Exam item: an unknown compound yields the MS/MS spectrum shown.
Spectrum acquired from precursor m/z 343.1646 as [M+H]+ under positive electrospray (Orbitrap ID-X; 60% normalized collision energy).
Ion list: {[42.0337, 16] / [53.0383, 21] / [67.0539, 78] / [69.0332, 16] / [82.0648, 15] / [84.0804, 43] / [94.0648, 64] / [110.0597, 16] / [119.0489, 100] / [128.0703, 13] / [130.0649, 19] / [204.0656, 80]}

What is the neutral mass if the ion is [M+H]+? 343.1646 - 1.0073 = 342.1573 Da.
Formula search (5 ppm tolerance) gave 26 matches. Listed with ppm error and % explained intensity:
C14H23ClN6O2 +0.6 ppm, 100%
C13H23N6O3P +1.2 ppm, 100%
C19H22N2O4 -1.9 ppm, 100%
C12H19FN8O3 +2.7 ppm, 100%
C12H22N8O2S -3.9 ppm, 100%
Equal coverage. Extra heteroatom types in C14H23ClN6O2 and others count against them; C19H22N2O4 stands (-1.9 ppm, RDBE 10).
Product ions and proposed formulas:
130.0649 C9H8N+, loss of C10H15NO4
110.0597 C6H8NO+, loss of C13H15NO3
94.0648 C6H8N+, loss of C13H15NO4
84.0804 C5H10N+, loss of C14H13NO4; tetrahydropyridinium (piperidine type)
82.0648 C5H8N+, loss of C14H15NO4
69.0332 C4H5O+, loss of C15H18N2O3
67.0539 C5H7+, loss of C14H16N2O4
53.0383 C4H5+, loss of C15H18N2O4
42.0337 C2H4N+, loss of C17H19NO4
Pieces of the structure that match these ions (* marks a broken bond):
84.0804 *C1CCCN(*)C1
82.0648 *C1CCCN(*)C1
Compound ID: ethyl 1-[5-(4-methylphenyl)-1,2-oxazole-3-carbonyl]piperidine-3-carboxylate; molecular formula C19H22N2O4; SMILES O=C(c1cc(-c2ccc(C)cc2)on1)N1CCCC(C(=O)OCC)C1
